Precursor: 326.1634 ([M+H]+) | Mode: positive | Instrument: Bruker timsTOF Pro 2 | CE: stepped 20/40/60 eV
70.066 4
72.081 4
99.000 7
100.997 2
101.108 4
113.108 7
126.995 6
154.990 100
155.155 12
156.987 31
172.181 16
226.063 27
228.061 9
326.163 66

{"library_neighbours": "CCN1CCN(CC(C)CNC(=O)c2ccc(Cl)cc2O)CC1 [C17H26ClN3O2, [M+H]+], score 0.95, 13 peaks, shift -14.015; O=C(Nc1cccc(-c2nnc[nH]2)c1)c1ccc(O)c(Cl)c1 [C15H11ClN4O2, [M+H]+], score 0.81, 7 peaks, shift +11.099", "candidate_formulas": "C16H24ClN3O2 (+1.3 ppm), C12H25FN3O4P (-1.7 ppm), C12H22F3N5S (+4.1 ppm); 32 CHNOPSFCl formulas within 10 ppm", "formula": "C16H24ClN3O2", "rdbe": "6", "smiles": "CC(CNC(=O)c1ccc(Cl)cc1O)CN1CCN(C)CC1"}
